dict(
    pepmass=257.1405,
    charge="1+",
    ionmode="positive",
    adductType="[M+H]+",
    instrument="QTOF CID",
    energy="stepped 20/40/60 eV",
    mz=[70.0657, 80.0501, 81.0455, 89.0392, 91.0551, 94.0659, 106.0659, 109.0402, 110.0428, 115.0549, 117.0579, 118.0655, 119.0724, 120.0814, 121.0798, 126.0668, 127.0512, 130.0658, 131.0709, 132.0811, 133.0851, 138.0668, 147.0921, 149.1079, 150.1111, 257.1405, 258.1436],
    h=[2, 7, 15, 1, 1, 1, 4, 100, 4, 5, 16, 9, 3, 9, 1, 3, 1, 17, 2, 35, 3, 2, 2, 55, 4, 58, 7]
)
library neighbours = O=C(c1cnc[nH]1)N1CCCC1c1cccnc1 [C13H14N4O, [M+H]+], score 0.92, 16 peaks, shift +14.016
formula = C14H16N4O
rdbe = 9
groups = amide; pyridine; pyrrolidine; imidazole
smiles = Cc1nc(C(=O)N2CCCC2c2cccnc2)c[nH]1
